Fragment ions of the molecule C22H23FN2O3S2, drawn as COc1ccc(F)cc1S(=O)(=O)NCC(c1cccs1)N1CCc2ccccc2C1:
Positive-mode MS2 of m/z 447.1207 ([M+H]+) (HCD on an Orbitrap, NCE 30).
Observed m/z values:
high (over 30%) at m/z 125.029 [C6H7NS+] 134.096 [C9H12N+].
mid (5 to 30%) at m/z 124.021 [C6H6NS+].
low (up to 5%) at m/z 140.016 [C6H6NOS+] 314.032 [C13H13FNO3S2+].
